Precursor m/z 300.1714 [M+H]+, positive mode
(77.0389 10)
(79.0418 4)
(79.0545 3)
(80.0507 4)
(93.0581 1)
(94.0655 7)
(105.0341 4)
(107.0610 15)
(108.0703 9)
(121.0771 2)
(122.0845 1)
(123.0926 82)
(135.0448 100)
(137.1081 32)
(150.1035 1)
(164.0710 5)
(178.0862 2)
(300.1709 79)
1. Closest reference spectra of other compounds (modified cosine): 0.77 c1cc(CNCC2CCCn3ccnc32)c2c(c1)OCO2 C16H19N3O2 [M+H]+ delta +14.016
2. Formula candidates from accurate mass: C17H21N3O2 (+2.5 ppm), C12H22ClN7 (+5.4 ppm), C12H27FNO4P (-6.9 ppm), C10H26FN5S2 (+9.2 ppm), C11H26ClN3O4 (+9.8 ppm); 22 CHNOPSFCl formulas within 10 ppm
3. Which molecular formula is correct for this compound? C17H21N3O2
4. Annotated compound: 3-({[(1,3-dioxaindan-5-yl)methyl](methyl)amino}methyl)-N,N-dimethylpyridin-4-amine
5. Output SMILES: CN(Cc1ccc2c(c1)OCO2)Cc1cnccc1N(C)C
6. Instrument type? Bruker timsTOF Pro 2
7. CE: 20/40/60 eV combined
8. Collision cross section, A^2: 164.1
